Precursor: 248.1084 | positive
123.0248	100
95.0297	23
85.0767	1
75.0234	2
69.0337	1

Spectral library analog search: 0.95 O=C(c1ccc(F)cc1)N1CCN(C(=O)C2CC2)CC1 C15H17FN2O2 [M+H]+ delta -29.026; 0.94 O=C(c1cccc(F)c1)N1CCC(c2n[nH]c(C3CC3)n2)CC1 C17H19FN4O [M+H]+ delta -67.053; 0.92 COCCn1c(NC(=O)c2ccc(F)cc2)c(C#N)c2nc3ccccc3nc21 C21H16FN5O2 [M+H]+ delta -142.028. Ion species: [M+H-H2O]+. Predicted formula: C14H16FNO3. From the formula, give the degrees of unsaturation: 7. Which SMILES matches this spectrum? CC(CN(C(=O)c1ccccc1F)C1CC1)C(=O)O. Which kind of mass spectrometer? Bruker timsTOF Pro 2. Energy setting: 40 eV. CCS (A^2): 148.4.
